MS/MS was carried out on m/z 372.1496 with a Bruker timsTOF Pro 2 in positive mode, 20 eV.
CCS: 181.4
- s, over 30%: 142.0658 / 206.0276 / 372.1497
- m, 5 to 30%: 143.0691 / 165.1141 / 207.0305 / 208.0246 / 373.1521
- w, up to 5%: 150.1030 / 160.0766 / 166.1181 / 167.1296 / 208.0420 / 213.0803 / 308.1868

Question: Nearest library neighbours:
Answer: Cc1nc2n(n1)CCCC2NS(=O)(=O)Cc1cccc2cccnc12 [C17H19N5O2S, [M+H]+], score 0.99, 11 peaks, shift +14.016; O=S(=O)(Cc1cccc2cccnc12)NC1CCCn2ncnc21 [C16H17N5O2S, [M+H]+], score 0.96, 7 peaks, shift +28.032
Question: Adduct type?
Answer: [M+H]+
Question: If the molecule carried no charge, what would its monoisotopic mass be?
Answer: 371.1416
Question: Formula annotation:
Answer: C18H21N5O2S
Question: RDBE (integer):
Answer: 11
Question: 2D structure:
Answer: CCc1nc2n(n1)CCCC2NS(=O)(=O)Cc1cccc2cccnc12
